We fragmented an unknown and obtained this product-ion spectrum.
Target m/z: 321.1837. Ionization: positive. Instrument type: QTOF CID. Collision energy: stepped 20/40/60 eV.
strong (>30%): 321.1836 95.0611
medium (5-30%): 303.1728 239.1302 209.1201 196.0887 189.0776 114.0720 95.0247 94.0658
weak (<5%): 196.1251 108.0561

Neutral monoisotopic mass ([M+H]+): 321.1837 - 1.0073 = 320.1764 Da
Neutral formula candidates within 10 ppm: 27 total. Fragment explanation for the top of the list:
C15H21FN6O +1.0 ppm, 100%
C14H28N2O4S -1.7 ppm, 80%
C13H26FN4O2P -4.1 ppm, 91%
C14H25FN2O5 +5.2 ppm, 91%
C10H24N8O2S +6.7 ppm, 87%
The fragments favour C15H21FN6O (+1.0 ppm; RDBE 8).
Major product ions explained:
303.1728 C15H20FN6+, loss of water (H2O)
239.1302 C11H16FN4O+, loss of C4H6N2
209.1201 C10H14FN4+, loss of C5H8N2O
196.0887 C9H11FN3O+, loss of C6H11N3
189.0776 C9H9N4O+, loss of C6H13FN2
114.0720 C6H9FN+, loss of C9H13N5O
95.0247 C4H3N2O+, loss of C11H19FN4
Fragment-to-structure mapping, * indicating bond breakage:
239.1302 *CN1CC(F)CC1CN(C)C(=O)c1cc[nH]n1
196.0887 *C(F)CC(*)CN(C)C(=O)c1cc[nH]n1
114.0720 *CC1CC(F)CN1C*
95.0247 *C(=O)c1cc[nH]n1
It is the C15H21FN6O compound drawn as N(C)(CC1CC(F)CN1Cc1nccn1C)C(=O)c1cc[nH]n1.
